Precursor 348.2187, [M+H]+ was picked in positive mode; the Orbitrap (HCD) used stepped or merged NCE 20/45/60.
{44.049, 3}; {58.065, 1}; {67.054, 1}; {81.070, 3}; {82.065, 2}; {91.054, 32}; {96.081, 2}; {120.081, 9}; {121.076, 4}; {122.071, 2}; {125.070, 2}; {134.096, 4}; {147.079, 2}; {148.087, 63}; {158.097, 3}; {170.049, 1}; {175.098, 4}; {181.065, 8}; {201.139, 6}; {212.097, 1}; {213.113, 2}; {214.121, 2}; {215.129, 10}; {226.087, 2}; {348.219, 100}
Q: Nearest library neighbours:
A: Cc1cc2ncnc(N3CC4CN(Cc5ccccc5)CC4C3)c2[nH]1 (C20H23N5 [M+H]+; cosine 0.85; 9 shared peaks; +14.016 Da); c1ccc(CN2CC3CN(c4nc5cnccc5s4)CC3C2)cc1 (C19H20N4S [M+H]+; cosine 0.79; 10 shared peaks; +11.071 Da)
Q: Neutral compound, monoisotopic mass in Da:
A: 347.2110
Q: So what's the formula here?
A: C21H25N5
Q: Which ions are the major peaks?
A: 215.129 C12H15N4+; 201.139 C13H17N2+; 148.087 C8H10N3+; 120.081 C8H10N+; 91.054 C7H7+
Q: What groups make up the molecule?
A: tertiary amine, benzene ring, pyrrolidine, pyrazole, pyrimidine
Q: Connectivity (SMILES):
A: Cc1cc(N2CC3CN(Cc4ccccc4)CC3C2)n2nc(C)cc2n1
